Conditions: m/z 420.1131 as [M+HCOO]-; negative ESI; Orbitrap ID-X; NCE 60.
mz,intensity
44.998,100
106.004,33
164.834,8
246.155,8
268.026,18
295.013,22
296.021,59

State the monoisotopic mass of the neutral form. 375.1150. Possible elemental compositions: C19H19ClFN3O2 (-0.2 ppm), C10H21ClF2N7O2P (-0.5 ppm), C12H19ClFN9S (-2.1 ppm); 50 CHNOPSFCl formulas within 5 ppm. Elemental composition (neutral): C19H19ClFN3O2. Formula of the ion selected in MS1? C20H20ClFN3O4-. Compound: N-(2-chloro-6-fluorobenzyl)-6,7-diethoxyquinazolin-4-amine. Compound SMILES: CCOc1cc2ncnc(NCc3c(F)cccc3Cl)c2cc1OCC.
